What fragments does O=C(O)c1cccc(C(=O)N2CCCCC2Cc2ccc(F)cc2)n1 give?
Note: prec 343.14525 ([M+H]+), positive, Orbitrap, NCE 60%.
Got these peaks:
<pre>
94.02853, 0.157 = C5H4NO+
109.04464, 1.000 = C7H6F+
115.05409, 0.088 = C9H7+
122.02352, 0.067 = C6H4NO2+
124.03909, 0.064 = C6H6NO2+
135.06036, 0.311 = C9H8F+
140.03416, 0.741
</pre>
